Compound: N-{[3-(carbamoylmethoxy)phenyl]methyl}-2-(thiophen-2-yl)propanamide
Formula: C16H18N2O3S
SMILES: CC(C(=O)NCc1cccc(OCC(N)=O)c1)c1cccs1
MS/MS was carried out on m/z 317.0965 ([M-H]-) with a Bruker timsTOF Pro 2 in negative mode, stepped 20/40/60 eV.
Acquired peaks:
peak, MZ, Relative intensity, annotation
1, 111.0262, 9, C6H7S-
2, 147.0548, 33, 
3, 147.0593, 21, 
4, 148.0410, 10, C8H6NO2-
5, 205.0608, 69, C10H9N2O3-
6, 259.0912, 82, C14H15N2OS-
7, 260.0741, 15, C14H14NO2S-
8, 317.0957, 100, C16H17N2O3S-
Collision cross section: 170.6
